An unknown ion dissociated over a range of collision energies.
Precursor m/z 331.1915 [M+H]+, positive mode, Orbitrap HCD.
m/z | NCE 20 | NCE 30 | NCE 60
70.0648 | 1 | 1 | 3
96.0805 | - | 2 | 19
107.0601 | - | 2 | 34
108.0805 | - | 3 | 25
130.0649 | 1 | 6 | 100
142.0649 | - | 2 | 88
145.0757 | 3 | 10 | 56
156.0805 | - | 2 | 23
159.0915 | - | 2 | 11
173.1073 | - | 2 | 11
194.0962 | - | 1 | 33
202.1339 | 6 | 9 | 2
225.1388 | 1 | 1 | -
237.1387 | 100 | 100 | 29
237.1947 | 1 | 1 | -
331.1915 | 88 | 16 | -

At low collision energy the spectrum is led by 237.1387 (C16H17N2+); at high energy, 130.0649 (C9H8N+) takes over.
FORMULA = C21H22N4
SMILES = c1ccc(N2CC3CCN(Cc4ccnc5ccccc45)C3C2)nc1
